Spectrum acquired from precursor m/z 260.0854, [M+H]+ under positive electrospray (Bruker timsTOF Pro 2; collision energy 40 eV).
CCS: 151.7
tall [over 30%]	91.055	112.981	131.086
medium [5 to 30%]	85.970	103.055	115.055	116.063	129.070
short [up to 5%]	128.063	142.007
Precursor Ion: C13H14N3OS+
Fragments: 131.086 C10H11+; 129.070 C10H9+; 128.063 C10H8+; 116.063 C9H8+; 115.055 C9H7+; 112.981 C3HN2OS+; 103.055 C8H7+; 91.055 C7H7+
Formula: C13H13N3OS
Groups: amide; benzene ring; pyrrolidine
Smiles: O=C(c1cnsn1)N1CCCC1c1ccccc1
